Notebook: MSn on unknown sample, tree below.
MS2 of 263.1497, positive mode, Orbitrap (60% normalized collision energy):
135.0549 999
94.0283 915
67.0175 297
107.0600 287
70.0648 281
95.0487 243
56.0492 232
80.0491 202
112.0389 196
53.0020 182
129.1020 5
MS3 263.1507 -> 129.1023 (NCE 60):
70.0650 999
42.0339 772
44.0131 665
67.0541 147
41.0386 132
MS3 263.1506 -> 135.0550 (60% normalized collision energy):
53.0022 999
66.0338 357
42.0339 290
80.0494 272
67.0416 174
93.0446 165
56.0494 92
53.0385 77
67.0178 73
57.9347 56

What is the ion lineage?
C13H19N4O2+ -(C7H6N2O)-> C6H13N2O+
C13H19N4O2+ -(C6H12N2O)-> C7H7N2O+
- Which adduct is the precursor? [M+H]+
- Anyone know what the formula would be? C13H18N4O2
- Translate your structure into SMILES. N(C(=O)c1cnc(C)nc1C)C1(CC(N)=O)CCC1
